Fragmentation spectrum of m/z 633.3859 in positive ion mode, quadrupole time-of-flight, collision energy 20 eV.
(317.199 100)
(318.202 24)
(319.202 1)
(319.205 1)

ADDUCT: [2M+H]+
FORMULA: C17H24N4O2
